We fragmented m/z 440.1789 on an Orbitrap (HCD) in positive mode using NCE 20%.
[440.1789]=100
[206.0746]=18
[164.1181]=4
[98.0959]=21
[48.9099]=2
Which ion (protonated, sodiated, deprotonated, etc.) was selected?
[M+H]+
Possible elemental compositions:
C19H21N9O4 (-0.1 ppm), C21H24F3N3O4 (-0.6 ppm), C16H30FN5O4S2 (-1.6 ppm), C14H21F4N9O3 (+2.9 ppm); 97 CHNOPSFCl formulas within 5 ppm
Write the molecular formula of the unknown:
C21H24F3N3O4
Label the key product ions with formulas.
98.0959 C6H12N+
Substructures:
amide; methoxy; tertiary amine; benzene ring; pyridine; piperidine; trifluoromethyl
SMILES:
COc1cn(CC(=O)Nc2ccc(OC(F)(F)F)cc2)c(CN2CCCCC2)cc1=O
